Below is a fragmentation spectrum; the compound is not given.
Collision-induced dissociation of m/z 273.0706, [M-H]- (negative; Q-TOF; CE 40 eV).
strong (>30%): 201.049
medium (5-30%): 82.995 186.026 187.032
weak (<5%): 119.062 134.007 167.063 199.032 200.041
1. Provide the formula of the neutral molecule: C14H14N2O2S
2. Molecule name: 4-(propan-2-yl)-2-[2-(thiophen-2-yl)ethenyl]pyrimidine-5-carboxylic acid
3. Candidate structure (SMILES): CC(C)c1nc(C=Cc2cccs2)ncc1C(=O)O
